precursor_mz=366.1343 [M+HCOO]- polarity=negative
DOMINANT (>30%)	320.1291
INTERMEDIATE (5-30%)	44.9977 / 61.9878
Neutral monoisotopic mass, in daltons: 321.1365. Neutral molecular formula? C20H19NO3. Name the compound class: Organic oxygen compounds / Organooxygen compounds. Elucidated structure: c1ccccc1C(=O)c1oc2cc(NC(=O)C(C)C)ccc2c1C. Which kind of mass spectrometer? Orbitrap ID-X. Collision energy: NCE 15.
